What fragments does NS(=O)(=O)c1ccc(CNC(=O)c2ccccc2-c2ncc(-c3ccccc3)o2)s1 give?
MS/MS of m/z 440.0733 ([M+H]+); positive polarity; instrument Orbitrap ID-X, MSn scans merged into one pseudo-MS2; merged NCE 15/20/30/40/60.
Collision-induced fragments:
TALL, over 30%: 248.071 [C16H10NO2+], 104.026 [C7H4O+], 105.033 [C7H5O+]
MEDIUM, 5 to 30%: 50.015, 165.070, 51.023, 77.039 [C6H5+], 193.065, 95.049, 66.046, 440.074 [C21H18N3O4S2+], 221.060
